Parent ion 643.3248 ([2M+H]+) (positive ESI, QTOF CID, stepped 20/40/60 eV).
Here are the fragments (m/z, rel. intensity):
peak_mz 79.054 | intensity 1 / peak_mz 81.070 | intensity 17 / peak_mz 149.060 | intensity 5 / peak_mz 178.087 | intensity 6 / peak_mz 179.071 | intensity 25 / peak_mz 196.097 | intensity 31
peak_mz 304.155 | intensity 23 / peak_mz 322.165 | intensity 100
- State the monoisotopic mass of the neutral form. 321.1576
- Elemental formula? C17H23NO5
- Groups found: carboxylic acid, amide, alcohol, methoxy, benzene ring
- Enter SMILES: COc1cc(C(=O)O)ccc1CCNC(=O)C1CCC(O)CC1
